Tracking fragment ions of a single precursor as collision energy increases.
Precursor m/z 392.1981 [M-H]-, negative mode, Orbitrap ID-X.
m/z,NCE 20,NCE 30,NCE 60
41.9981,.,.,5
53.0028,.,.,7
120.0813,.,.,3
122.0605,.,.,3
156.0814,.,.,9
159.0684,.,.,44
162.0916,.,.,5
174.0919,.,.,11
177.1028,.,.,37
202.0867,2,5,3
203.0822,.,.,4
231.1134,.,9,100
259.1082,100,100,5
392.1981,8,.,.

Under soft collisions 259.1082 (C14H15N2O3-) leads; under hard collisions 231.1134 (C13H15N2O2-) leads.
1. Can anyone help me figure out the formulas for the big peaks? 259.1082 C14H15N2O3-; 231.1134 C13H15N2O2-; 177.1028 C10H13N2O-; 174.0919 C11H12NO-; 159.0684 C10H9NO-
2. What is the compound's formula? C23H27N3O3
3. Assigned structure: CCc1ccccc1N1CC(C(=O)Nc2ccc(CC(=O)N(C)C)cc2)CC1=O
